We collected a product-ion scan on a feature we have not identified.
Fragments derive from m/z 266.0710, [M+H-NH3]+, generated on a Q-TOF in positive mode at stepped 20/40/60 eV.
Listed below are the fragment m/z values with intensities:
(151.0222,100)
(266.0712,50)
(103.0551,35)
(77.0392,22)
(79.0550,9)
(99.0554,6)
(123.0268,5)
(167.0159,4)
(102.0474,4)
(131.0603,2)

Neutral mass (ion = [M+H-NH3]+): 266.0710 + 16.0193 = 282.0903 Da.
Formula: C10H14N6O2S, +1.3 ppm, RDBE 7 (one of 37 candidates at 10 ppm).
Identify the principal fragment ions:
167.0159 C8H7O2S+, loss of C2H5N5
151.0222 C8H7OS+, loss of C2H5N5O
123.0268 C7H7S+, loss of C3H5N5O2
103.0551 C8H7+, loss of C2H5N5O2S
102.0474 C8H6+, loss of C2H6N5O2S
79.0550 C6H7+, loss of C4H5N5O2S
77.0392 C6H5+, loss of C4H7N5O2S; phenyl
Product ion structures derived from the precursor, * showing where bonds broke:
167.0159 *C(C)c1ccc(S(*)(=O)=O)cc1
103.0551 *c1ccc(C(*)C)cc1
102.0474 *c1ccc(C(*)C)cc1
79.0550 *c1ccc(*)cc1
The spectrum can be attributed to 4-(1-aminoethyl)-N-(2-methyl-2H-1,2,3,4-tetrazol-5-yl)benzene-1-sulfonamide, C10H14N6O2S, CC(N)c1ccc(S(=O)(=O)Nc2nnn(C)n2)cc1.
